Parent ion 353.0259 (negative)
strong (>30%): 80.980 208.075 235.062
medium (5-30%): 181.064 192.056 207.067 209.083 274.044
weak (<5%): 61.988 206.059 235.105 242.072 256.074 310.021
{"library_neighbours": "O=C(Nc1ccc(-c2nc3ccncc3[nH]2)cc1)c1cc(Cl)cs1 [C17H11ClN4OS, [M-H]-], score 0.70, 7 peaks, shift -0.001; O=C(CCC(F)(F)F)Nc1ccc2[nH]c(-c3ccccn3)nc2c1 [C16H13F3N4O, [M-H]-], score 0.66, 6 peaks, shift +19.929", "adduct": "[M-H]-", "formula": "C17H11ClN4OS", "fragments": "235.062 C13H7N4O-, 208.075 C12H8N4-, 80.980 C4HS-", "smiles": "O=C(Nc1ccc(-c2nc3ccncc3[nH]2)cc1)c1csc(Cl)c1", "instrument": "Orbitrap ID-X", "collision_energy": "60% (normalized)"}
